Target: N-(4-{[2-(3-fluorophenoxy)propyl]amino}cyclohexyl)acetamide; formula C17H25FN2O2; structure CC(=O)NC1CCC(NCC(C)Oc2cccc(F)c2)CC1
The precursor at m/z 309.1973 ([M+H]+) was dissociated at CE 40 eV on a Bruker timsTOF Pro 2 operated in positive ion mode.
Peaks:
# > 30 %
81.0702 [C6H9+] / 98.0967 [C6H12N+]
# 5–30 %
79.0546 [C6H7+] / 140.1072 [C8H14NO+] / 138.1279 [C9H16N+]
# ≤ 5 %
197.1650 [C11H21N2O+] / 97.0891 [C6H11N+] / 96.0809 [C6H10N+] / 250.1601 [C15H21FNO+] / 77.0390 [C6H5+] / 170.0975 [C9H13FNO+] / 125.0397 [C7H6FO+]
CCS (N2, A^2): 176.6
